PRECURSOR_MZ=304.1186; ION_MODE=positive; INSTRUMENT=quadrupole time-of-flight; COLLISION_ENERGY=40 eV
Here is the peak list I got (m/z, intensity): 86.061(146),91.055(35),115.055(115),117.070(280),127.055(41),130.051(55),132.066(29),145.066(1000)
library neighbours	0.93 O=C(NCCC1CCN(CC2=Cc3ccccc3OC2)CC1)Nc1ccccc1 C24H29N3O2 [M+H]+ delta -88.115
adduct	[M+H]+
formula	C16H17NO5
fragments	145.066 C10H9O+; 117.070 C9H9+; 86.061 C4H8NO+
rdbe	9
smiles	CC(C(=O)N1CCOC(C(=O)O)C1)c1cc2ccccc2o1
